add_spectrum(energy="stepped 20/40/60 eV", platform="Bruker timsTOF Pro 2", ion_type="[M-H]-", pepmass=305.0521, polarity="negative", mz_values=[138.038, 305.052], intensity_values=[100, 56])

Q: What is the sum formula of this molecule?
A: C15H15ClN2OS
Q: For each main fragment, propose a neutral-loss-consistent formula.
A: 138.038 C7H8NS-
Q: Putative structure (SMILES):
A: Cc1cccc(Cl)c1NC(=O)c1cnc(CC2CC2)s1
